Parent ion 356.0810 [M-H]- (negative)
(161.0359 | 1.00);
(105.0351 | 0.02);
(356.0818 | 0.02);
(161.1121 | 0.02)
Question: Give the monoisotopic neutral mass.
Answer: 357.0880
Question: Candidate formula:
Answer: C18H16ClN3O3
Question: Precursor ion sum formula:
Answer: C18H15ClN3O3-
Question: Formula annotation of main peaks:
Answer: 161.0359 C8H5N2O2-
Question: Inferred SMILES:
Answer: O=C(CCn1[nH]c(=O)c2ccccc2c1=O)NCc1cccc(Cl)c1
Question: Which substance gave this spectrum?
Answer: N-[(3-chlorophenyl)methyl]-3-(1,4-dioxo-1,2,3,4-tetrahydrophthalazin-2-yl)propanamide
Question: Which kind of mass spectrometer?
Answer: Bruker timsTOF Pro 2
Question: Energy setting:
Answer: stepped 20/40/60 eV
Question: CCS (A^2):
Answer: 183.0
